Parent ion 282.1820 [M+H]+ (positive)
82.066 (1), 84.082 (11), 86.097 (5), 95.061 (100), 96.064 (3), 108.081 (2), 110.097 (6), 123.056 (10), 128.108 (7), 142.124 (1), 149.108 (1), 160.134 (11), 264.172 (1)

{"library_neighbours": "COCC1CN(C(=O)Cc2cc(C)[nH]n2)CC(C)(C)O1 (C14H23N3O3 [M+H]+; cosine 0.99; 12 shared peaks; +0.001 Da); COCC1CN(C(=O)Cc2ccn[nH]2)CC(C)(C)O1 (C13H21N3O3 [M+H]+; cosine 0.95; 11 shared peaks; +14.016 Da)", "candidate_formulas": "C14H23N3O3 (+2.8 ppm), C12H20FN7 (-6.0 ppm), C8H24N7O2P (+6.5 ppm), C14H26ClF2N (+9.0 ppm), C11H27N3O3S (-9.2 ppm); 11 CHNOPSFCl formulas within 10 ppm", "formula": "C14H23N3O3", "fragments": "160.134 C8H18NO2+; 128.108 C7H14NO+; 123.056 C6H7N2O+; 95.061 C5H7N2+; 84.082 C5H10N+", "smiles": "COCC1CN(C(=O)Cc2ccn(C)n2)CC(C)(C)O1", "instrument": "Bruker timsTOF Pro 2", "collision_energy": "40 eV", "ccs": "168.6"}
